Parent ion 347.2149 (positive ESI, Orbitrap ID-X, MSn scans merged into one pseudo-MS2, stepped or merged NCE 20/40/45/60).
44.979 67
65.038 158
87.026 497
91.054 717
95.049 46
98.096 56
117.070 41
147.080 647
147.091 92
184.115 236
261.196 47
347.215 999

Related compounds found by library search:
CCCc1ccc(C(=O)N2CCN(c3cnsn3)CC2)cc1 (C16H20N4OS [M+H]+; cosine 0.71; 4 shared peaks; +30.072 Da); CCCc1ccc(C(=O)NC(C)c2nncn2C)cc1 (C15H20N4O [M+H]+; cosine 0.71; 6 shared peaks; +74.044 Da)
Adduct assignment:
[M+H]+
Empirical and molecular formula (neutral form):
C20H30N2OS
Main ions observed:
184.115 C10H18NS+, 147.080 C10H11O+, 91.054 C7H7+, 87.026 C4H7S+, 65.038 C5H5+
What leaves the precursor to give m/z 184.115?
C10H13NO
Any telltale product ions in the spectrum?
91.054 = benzyl/tropylium
Count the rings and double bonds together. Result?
7
Predicted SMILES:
CCCc1ccc(C(=O)NCC2CCN(C3CCSC3)CC2)cc1
